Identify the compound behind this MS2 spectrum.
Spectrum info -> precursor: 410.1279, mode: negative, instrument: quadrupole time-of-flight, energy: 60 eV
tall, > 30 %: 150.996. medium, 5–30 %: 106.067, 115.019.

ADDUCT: [M-H]-
PRECURSOR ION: C22H21ClN3O3-
FORMULA: C22H22ClN3O3
SMILES: Cc1ccc(NC(=O)CN2CCN(C(=O)c3cc4cc(Cl)ccc4o3)CC2)cc1
